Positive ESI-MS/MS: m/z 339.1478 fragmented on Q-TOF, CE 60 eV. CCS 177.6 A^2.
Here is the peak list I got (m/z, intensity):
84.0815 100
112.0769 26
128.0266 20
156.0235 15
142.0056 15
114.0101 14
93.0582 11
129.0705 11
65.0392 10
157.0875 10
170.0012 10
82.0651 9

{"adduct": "[M+H]+", "neutral_mass": "338.1397", "fragments": "156.0235 C7H7ClNO+; 142.0056 C6H5ClNO+; 129.0705 C10H9+; 128.0266 C6H7ClN+; 114.0101 C5H5ClN+; 112.0769 C6H10NO+; 93.0582 C6H7N+; 84.0815 C5H10N+", "formula": "C17H23ClN2O3", "rdbe": "7", "smiles": "CN(C(=O)Nc1cc(Cl)ccc1OCC1CCOC1)C1CCC1"}
